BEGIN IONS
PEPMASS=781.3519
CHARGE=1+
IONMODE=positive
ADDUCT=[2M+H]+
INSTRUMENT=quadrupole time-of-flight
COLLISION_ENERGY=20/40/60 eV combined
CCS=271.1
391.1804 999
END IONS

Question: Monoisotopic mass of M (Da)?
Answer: 390.1726
Question: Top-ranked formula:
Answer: C19H26N4O3S
Question: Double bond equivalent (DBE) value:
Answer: 9
